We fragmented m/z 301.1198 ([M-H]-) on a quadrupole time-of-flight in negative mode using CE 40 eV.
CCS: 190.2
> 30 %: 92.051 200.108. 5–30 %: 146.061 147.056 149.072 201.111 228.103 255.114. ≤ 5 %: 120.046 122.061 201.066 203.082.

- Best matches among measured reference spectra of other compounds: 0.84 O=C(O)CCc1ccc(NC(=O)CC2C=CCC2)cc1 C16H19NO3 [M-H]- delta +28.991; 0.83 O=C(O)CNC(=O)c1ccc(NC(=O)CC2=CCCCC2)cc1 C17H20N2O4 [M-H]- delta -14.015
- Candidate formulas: C16H18N2O4 (+1.4 ppm), C8H22N4O6S (+3.5 ppm), C11H19ClN6O2 (+4.2 ppm); 41 CHNOPSFCl formulas within 10 ppm
- Deduce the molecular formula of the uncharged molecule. C16H18N2O4
- Precursor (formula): C16H17N2O4-
- Determine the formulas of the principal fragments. 255.114 C15H15N2O2-; 200.108 C13H14NO-; 92.051 C6H6N-
- SMILES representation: c1cc(C(=O)NCC(=O)O)ccc1NC(=O)C1CC2(CC2)C1
